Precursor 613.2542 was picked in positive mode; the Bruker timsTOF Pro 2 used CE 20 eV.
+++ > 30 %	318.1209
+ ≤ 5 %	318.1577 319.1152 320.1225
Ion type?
[2M+Na]+
Neutral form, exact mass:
295.1321
What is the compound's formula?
C17H17N3O2
Identify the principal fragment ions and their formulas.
318.1209 C17H17N3NaO2+
From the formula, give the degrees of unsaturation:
11
